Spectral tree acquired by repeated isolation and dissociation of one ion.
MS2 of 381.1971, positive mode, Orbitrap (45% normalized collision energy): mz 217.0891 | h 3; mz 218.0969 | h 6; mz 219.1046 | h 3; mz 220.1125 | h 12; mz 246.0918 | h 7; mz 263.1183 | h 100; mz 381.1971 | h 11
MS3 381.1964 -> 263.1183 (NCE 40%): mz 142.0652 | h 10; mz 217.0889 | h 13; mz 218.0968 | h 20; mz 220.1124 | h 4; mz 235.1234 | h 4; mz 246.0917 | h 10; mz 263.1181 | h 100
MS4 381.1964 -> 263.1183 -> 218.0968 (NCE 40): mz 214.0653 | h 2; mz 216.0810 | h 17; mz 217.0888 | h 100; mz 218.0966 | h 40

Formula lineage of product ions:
C26H25N2O+ -(C9H10)-> C17H15N2O+ -(CH3NO)-> C16H12N+
1. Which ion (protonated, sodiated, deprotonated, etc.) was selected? [M+H]+
2. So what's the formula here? C26H24N2O
3. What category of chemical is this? Phenylquinolines
4. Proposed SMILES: CCC(NC(=O)c1c(C)c(-c2ccccc2)nc2ccccc12)c1ccccc1
